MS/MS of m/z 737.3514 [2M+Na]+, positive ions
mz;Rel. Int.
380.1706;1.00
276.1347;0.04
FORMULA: C18H23N5O3
RDBE: 10
SMILES: c1(C2C(C)OCCN2C(=O)c2cc(N(C)C)ccn2)nc(C2CC2)no1
NAME: 2-[(2R,3S)-3-(3-cyclopropyl-1,2,4-oxadiazol-5-yl)-2-methylmorpholine-4-carbonyl]-N,N-dimethylpyridin-4-amine
INSTRUMENT: Bruker timsTOF Pro 2
COLLISION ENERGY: 40 eV
CCS: 274.9
